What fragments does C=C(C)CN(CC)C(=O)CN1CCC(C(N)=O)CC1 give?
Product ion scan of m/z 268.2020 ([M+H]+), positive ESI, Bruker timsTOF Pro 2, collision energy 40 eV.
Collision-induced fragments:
141.103, 100 <C7H13N2O+>; 124.077, 10 <C7H10NO+>; 112.077, 22 <C6H10NO+>; 98.061, 31 <C5H8NO+>; 96.081, 27 <C6H10N+>; 84.081, 3 <C5H10N+>
